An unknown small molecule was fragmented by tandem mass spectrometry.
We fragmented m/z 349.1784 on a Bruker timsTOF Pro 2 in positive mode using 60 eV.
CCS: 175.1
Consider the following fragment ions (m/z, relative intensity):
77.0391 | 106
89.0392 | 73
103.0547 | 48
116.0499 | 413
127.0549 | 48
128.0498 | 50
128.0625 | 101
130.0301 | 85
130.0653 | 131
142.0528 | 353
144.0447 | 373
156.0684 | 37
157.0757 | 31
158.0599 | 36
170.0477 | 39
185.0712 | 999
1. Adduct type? [M+H]+
2. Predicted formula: C19H20N6O
3. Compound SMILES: Cn1cc(C(=O)N2CCN(c3cnccn3)CC2)c(-c2ccccc2)n1
4. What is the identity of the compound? 2-[4-(1-methyl-3-phenyl-1H-pyrazole-4-carbonyl)piperazin-1-yl]pyrazine
